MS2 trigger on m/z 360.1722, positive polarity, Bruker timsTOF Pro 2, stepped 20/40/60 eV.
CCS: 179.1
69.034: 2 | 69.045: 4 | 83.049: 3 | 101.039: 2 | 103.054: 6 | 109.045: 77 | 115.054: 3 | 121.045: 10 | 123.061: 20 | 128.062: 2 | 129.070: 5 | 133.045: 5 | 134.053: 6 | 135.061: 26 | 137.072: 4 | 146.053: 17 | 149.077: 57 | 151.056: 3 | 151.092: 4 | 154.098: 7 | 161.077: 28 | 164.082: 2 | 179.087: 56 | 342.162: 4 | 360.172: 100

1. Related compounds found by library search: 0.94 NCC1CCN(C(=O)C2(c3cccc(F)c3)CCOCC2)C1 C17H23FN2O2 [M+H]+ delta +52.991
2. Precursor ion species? [M+H]+
3. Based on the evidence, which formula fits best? C19H22FN3O3
4. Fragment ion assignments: 179.087 C11H12FO+; 161.077 C11H10F+; 149.077 C10H10F+; 135.061 C9H8F+; 109.045 C7H6F+
5. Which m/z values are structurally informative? 109.045 = fluorobenzyl
6. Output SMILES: O=C(NC1CC(O)C1n1cccn1)C1(c2cccc(F)c2)CCOCC1
